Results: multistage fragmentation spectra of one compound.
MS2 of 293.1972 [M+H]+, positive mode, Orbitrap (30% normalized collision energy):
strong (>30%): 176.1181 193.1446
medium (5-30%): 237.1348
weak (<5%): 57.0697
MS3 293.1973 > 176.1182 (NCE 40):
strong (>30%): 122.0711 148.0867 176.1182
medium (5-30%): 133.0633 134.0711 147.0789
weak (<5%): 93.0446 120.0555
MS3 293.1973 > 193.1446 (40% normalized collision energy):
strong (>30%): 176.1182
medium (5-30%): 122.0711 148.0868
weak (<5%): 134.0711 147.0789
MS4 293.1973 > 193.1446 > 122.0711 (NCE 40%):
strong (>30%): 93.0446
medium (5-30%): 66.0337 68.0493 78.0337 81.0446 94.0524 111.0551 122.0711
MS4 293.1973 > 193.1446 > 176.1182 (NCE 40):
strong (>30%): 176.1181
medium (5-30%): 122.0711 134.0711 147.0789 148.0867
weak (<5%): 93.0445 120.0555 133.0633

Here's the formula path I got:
C15H25N4O2+ -(C5H11NO2)-> C10H14N3+
C15H25N4O2+ -(C5H8O2)-> C10H17N4+ -(C4H9N)-> C6H8N3+
C15H25N4O2+ -(C5H8O2)-> C10H17N4+ -(H3N)-> C10H14N3+
What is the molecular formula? C15H24N4O2. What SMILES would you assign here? CC(C)(C)OC(=O)NC1CCCN(c2ncccc2N)C1.
